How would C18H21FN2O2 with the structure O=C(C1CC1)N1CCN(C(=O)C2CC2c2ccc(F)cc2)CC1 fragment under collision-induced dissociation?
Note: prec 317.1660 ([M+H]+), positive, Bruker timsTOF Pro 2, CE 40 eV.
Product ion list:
peak_mz <- c(87.092, 109.045, 115.055, 125.039, 133.046, 135.061, 145.045, 155.118, 162.048, 163.056, 173.051)
rel_int <- c(31, 7, 22, 4, 10, 70, 100, 6, 2, 60, 12)
Ion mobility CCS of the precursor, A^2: 181.5
